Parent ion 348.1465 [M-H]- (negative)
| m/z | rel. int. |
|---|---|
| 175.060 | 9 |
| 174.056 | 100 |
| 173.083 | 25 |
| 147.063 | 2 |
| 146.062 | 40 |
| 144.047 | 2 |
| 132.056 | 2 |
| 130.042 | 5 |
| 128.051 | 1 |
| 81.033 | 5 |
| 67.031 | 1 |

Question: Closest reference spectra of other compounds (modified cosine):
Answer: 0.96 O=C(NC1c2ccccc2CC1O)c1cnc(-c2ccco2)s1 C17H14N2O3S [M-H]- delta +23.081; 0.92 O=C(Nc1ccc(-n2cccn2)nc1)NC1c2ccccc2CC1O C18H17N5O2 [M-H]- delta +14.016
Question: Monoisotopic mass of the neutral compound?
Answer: 349.1539
Question: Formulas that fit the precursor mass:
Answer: C19H19N5O2 (-0.3 ppm), C13H24ClF4N3O (-1.8 ppm), C16H25F2NO3S (+4.2 ppm), C9H26ClFN7O2P (-5.8 ppm), C11H23F4N5OS (-6.2 ppm); 50 CHNOPSFCl formulas within 10 ppm
Question: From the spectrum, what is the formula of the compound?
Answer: C19H19N5O2
Question: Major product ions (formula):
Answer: 174.056 C10H8NO2-, 173.083 C9H9N4-, 146.062 C9H8NO-
Question: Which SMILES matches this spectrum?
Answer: O=C(Nc1ccnn1Cc1ccccn1)NC1c2ccccc2CC1O
Question: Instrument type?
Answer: Bruker timsTOF Pro 2
Question: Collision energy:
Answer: stepped 20/40/60 eV
Question: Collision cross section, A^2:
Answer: 185.9
